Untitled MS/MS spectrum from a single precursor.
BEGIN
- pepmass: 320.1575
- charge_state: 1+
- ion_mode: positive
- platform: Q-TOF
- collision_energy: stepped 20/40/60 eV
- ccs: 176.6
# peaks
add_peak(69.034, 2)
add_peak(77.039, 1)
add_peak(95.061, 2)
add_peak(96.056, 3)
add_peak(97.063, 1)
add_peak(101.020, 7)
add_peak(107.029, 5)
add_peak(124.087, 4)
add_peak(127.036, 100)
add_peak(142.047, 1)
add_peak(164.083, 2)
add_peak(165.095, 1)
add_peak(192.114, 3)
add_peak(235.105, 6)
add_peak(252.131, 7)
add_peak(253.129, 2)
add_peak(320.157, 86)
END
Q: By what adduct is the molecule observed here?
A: [M+H]+
Q: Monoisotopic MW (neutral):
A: 319.1496
Q: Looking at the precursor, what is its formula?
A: C17H20F2N3O+
Q: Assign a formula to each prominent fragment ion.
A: 252.131 C13H16F2N3+, 127.036 C7H5F2+, 124.087 C6H10N3+, 107.029 C7H4F+
Q: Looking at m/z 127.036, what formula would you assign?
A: C7H5F2+
Q: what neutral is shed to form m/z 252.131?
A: C4H4O
Q: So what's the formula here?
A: C17H19F2N3O
Q: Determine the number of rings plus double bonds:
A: 9
Q: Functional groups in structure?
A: tertiary amine, benzene ring, piperidine, aryl fluoride
Q: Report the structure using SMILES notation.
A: Fc1cccc(CN2CCCC(c3noc(C4CC4)n3)C2)c1F
